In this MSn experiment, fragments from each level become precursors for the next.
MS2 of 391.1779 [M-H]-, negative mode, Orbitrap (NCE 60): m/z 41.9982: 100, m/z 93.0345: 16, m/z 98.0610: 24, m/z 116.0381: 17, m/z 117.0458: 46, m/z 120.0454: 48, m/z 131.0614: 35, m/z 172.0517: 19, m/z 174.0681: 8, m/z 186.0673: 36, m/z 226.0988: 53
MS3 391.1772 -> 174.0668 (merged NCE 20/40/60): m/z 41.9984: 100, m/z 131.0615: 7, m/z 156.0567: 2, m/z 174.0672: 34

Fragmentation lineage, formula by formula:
C22H23N4O3- -(C13H15NO2)-> C9H8N3O-
- Empirical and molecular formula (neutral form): C22H24N4O3
- Can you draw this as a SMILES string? COc1ccccc1CNC(=O)C1CCCN(C(=O)c2ccc3[nH]ncc3c2)C1
